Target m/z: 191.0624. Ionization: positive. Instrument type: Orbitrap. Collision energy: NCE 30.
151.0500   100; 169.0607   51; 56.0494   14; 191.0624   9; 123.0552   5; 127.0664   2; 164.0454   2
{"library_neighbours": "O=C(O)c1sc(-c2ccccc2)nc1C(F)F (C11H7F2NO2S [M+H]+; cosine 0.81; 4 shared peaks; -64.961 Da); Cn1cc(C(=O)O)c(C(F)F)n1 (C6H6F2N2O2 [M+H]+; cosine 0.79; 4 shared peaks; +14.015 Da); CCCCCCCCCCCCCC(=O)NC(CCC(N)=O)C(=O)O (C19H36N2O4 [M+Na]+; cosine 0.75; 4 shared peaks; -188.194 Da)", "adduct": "[M+H]+", "neutral_mass": "190.0554", "candidate_formulas": "C12H11Cl (+1.0 ppm), C7H8F2N2O2 (-1.4 ppm), C8H12FO2P (-4.1 ppm), C10H7FN2O (+4.6 ppm); 5 CHNOPSFCl formulas within 5 ppm", "formula": "C7H8F2N2O2", "precursor_ion": "C7H9F2N2O2+", "smiles": "Cc1c(C(=O)O)c(C(F)F)nn1C"}
